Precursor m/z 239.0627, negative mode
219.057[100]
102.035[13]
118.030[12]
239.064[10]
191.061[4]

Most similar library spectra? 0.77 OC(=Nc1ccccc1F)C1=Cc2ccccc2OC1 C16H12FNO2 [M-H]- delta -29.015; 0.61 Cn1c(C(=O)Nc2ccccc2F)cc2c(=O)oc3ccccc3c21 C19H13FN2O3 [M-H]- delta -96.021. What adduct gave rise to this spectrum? [M-H]-. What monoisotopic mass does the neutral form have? 240.0699. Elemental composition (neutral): C14H9FN2O. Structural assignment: N#Cc1cccc(C(=O)Nc2ccccc2F)c1. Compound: 3-cyano-N-(2-fluorophenyl)benzamide. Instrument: Bruker timsTOF Pro 2. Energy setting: stepped 20/40/60 eV. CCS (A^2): 151.3.
